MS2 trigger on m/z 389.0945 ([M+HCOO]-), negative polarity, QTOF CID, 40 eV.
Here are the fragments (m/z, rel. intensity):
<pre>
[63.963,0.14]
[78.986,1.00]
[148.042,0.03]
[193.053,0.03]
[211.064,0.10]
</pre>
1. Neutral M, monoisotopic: 344.0961
2. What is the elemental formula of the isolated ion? C16H22ClN2O5S-
3. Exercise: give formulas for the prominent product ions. 211.064 C10H12ClN2O-, 78.986 CH3O2S-, 63.963 O2S-
4. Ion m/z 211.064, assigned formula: C10H12ClN2O-
5. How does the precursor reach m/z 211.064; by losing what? C6H10O4S
6. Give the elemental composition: C15H21ClN2O3S
7. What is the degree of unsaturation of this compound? 6
8. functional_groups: sulfone; urea; benzene ring; pyrrolidine; aryl chloride
9. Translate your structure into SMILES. CS(=O)(=O)C1CCN(C(=O)NCCCc2ccc(Cl)cc2)C1
